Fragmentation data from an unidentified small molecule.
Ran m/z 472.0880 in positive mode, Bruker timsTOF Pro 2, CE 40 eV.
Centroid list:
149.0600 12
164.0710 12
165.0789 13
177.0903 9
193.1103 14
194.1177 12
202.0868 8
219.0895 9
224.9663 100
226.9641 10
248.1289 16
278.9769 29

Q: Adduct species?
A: [M+H]+
Q: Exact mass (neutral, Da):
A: 471.0794
Q: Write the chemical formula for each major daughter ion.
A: 278.9769 C11H8BrN2O2+, 248.1289 C14H18NO3+, 224.9663 C8H6BrN2O+, 193.1103 C11H15NO2+, 165.0789 C9H11NO2+
Q: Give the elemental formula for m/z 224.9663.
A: C8H6BrN2O+
Q: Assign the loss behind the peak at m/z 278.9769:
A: C11H15NO2
Q: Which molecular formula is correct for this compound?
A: C22H22BrN3O4
Q: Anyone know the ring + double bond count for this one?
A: 13
Q: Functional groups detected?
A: amide; benzene ring; pyrimidine; aryl bromide
Q: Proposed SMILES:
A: CCOc1cc2c(cc1NC(=O)CCn1cnc3ccc(Br)cc3c1=O)OC(C)C2
